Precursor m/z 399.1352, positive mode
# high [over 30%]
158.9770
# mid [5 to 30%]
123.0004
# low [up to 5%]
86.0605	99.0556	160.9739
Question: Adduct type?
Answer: [M+H]+
Question: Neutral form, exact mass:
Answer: 398.1276
Question: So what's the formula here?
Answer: C18H24Cl2N4O2
Question: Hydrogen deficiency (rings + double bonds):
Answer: 8
Question: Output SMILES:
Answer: O=C1CCN(C(=O)NC2CCN(Cc3ccc(Cl)c(Cl)c3)CC2)CCN1
Question: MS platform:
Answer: Bruker timsTOF Pro 2
Question: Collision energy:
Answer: 60 eV
Question: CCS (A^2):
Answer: 183.4
